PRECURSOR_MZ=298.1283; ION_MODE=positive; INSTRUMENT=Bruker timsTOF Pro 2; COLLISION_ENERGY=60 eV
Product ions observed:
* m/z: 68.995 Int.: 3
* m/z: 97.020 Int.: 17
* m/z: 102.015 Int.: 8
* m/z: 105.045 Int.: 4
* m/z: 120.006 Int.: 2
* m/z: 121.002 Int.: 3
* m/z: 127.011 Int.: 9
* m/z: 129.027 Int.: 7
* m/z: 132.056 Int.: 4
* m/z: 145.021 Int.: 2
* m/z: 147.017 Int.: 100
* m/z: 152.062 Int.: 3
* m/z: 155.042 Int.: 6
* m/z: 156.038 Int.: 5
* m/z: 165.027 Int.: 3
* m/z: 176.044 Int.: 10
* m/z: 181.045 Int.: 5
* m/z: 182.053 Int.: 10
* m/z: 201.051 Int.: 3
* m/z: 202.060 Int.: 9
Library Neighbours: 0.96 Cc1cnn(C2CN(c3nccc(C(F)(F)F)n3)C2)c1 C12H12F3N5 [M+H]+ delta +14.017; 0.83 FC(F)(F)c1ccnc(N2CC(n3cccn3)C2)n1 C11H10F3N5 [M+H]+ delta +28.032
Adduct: [M+H]+
Formula: C13H14F3N5
Smiles: Cc1cc(C)n(C2CN(c3nccc(C(F)(F)F)n3)C2)n1
